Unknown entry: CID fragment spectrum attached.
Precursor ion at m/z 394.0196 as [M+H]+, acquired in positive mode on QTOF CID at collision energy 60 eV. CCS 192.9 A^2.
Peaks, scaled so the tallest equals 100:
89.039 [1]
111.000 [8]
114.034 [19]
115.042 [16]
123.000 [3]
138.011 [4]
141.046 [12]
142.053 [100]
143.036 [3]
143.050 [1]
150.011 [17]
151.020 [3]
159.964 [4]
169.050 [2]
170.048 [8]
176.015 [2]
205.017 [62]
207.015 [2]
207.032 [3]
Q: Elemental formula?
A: C15H12ClN5O2S2
Q: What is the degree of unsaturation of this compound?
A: 12
Q: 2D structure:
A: c1ccc(-n2ccc(=O)c(C(=O)Nc3nnc(SCC)s3)n2)cc1Cl
